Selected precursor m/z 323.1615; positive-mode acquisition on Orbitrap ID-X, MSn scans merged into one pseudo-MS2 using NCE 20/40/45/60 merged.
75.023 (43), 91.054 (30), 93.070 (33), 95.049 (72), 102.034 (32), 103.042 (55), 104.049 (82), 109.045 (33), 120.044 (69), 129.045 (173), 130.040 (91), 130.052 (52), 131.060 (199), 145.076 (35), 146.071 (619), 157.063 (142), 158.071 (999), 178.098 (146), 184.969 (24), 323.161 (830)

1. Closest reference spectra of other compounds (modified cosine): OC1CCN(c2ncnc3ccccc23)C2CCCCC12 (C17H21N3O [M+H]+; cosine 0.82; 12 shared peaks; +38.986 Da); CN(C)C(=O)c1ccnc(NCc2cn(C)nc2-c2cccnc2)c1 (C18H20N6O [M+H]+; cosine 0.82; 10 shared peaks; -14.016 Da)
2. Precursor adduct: [M+H]+
3. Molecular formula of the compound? C17H18N6O
4. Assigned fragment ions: 178.098 C9H12N3O+, 158.071 C9H8N3+, 157.063 C9H7N3+, 146.071 C8H8N3+, 131.060 C8H7N2+, 130.052 C8H6N2+, 130.040 C7H4N3+, 129.045 C8H5N2+
5. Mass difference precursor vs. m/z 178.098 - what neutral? C8H7N3
6. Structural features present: benzene ring; pyrrolidine; pyrimidine
7. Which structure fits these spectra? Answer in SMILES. O=c1[nH]nc(C2C(C3CC3)CCN2c2ncnc3ccccc23)[nH]1
